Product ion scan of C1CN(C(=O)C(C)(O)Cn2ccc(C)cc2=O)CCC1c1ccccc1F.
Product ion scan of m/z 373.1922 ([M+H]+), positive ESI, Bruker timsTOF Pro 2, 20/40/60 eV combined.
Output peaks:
'92.0500' '3'
'110.0603' '25'
'123.0684' '3'
'124.0756' '2'
'166.0869' '100'
'194.0821' '64'
CCS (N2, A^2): 188.1
